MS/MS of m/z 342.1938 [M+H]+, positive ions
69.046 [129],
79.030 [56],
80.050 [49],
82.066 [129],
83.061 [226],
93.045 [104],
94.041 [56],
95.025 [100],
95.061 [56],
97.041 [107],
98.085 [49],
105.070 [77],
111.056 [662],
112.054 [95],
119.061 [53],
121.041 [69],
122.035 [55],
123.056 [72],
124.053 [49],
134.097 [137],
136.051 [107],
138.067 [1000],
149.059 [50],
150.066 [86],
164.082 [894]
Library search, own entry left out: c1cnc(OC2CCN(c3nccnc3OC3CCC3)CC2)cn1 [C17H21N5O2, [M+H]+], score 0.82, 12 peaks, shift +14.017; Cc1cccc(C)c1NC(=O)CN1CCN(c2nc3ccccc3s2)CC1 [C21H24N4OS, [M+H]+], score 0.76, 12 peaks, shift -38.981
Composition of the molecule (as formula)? C18H23N5O2
Formula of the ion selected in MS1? C18H24N5O2+
Inferred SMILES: Cc1cccc(C)c1NC(=O)CN1CCN(c2ncc[nH]c2=O)CC1
MS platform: Bruker timsTOF Pro 2
Collision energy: 60 eV
CCS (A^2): 188.3
